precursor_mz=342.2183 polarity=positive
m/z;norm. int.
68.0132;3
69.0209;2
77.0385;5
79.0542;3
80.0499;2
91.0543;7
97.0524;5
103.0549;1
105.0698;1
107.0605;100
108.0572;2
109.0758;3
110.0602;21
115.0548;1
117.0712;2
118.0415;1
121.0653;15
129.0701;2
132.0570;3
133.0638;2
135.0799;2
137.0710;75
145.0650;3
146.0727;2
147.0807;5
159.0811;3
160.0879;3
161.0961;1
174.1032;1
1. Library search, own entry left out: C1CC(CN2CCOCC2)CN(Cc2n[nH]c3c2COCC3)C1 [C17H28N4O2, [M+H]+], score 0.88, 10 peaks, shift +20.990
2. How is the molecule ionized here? [M+H]+
3. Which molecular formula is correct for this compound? C20H27N3O2
4. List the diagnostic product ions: 91.0543 = benzyl/tropylium; 77.0385 = phenyl
5. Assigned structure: COc1cccc(C2CCN(Cc3n[nH]c4c3COCC4)C2(C)C)c1
6. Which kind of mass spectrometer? Bruker timsTOF Pro 2
7. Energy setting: 60 eV
8. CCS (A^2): 186.9
